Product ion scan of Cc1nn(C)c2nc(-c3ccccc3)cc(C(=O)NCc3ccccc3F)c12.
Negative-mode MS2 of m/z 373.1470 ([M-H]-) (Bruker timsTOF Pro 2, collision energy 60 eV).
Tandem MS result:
s (above 30% of base peak): 177.0581; 178.0666; 207.0802 | m (5-30%): 75.0250; 95.0310; 102.0353; 179.0773
Ion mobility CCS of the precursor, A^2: 197.0
